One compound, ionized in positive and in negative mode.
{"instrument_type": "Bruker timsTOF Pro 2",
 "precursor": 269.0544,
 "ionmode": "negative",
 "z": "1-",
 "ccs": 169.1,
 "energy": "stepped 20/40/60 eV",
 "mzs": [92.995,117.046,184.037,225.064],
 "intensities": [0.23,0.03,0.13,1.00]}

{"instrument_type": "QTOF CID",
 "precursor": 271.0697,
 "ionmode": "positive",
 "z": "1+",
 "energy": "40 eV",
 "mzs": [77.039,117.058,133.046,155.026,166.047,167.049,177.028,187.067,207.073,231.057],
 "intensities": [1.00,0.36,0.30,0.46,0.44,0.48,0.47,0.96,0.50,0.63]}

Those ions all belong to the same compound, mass 270.0617 from 269.0544 as [M-H]-; 270.0624 from 271.0697 as [M+H]+.
- Formula: C12H9F3N2O2
- What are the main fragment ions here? from the [M-H]- precursor, 225.064 C11H8F3N2-
- Connectivity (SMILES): c1(C(=O)O)c(C)nn(-c2ccccc2)c1C(F)(F)F
- Chemical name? 3-methyl-1-phenyl-5-(trifluoromethyl)-1H-pyrazole-4-carboxylic acid
